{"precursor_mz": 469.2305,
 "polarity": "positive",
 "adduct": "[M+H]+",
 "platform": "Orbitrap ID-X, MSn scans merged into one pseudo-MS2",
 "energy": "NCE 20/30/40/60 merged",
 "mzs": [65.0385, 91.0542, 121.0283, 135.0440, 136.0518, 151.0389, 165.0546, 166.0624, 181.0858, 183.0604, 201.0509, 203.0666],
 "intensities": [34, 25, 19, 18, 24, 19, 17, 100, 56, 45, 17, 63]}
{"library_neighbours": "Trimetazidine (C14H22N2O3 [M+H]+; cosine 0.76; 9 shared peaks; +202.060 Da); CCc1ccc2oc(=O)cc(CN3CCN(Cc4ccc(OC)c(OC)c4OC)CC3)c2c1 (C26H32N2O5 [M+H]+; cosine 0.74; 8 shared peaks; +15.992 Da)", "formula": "C27H30F2N2O3", "diagnostic_ions": "91.0542 = benzyl/tropylium", "class": "Diphenylmethanes", "groups": "methoxy; tertiary amine; benzene ring; piperazine; aryl fluoride", "name": "lomerizine", "smiles": "COc1ccc(CN2CCN(C(c3ccc(F)cc3)c3ccc(F)cc3)CC2)c(OC)c1OC"}
